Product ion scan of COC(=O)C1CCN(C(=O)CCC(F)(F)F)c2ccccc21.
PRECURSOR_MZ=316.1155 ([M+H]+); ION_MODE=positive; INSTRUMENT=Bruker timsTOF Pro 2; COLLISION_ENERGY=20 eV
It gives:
{125.022, 10}
{132.082, 35}
{192.103, 60}
{256.095, 100}
{316.117, 49}
CCS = 162.1
